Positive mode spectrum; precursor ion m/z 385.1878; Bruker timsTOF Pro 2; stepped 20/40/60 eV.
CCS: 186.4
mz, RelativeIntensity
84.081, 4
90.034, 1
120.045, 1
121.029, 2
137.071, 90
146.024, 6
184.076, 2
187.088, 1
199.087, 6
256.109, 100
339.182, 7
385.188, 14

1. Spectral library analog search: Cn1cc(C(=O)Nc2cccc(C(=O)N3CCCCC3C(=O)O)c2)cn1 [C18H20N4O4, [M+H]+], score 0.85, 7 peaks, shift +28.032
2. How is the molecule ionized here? [M+H]+
3. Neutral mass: 384.1798
4. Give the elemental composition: C20H24N4O4
5. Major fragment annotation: 339.182 C19H23N4O2+, 256.109 C14H14N3O2+, 199.087 C12H11N2O+, 146.024 C8H4NO2+, 137.071 C7H9N2O+
6. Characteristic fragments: 84.081 = tetrahydropyridinium (piperidine type)
7. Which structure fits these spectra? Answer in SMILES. c1cc(NC(=O)c2c(C)nn(C)c2C)cc(C(=O)N2CCCCC2C(=O)O)c1
